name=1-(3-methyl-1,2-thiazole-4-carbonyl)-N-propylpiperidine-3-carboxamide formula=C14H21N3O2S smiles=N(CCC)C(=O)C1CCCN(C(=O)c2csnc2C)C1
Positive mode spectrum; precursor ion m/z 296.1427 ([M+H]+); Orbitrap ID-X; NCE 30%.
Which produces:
296.1445 | 0.05 [C14H22N3O2S+]; 278.1335 | 0.03 [C14H20N3OS+]; 237.0699 | 0.19 [C11H13N2O2S+]; 236.0861 | 0.04 [C11H14N3OS+]; 209.0748 | 0.11 [C10H13N2OS+]
184.0905 | 0.16; 169.1339 | 0.02 [C9H17N2O+]; 154.1225 | 0.02 [C9H16NO+]; 153.1386 | 0.37 [C9H17N2+]; 126.0007 | 1.00 [C5H4NOS+]
84.0804 | 0.02 [C5H10N+]
